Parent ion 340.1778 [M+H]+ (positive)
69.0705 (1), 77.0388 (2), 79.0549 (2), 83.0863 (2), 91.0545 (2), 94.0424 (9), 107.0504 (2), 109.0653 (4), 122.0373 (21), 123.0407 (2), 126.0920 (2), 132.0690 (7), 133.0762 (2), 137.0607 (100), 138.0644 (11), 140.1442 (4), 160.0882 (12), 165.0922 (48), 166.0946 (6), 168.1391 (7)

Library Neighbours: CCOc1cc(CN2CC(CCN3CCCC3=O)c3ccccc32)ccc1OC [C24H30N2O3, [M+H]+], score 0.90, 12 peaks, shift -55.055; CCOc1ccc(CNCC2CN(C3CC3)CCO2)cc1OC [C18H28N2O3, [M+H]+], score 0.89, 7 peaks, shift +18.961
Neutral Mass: 339.1695
Formula: C18H21N5O2
Precursor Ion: C18H22N5O2+
Smiles: CCOc1cc(CNc2cccc(-n3nnnc3C)c2)ccc1OC
Instrument: Bruker timsTOF Pro 2
Collision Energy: 40 eV
Ccs: 181.4
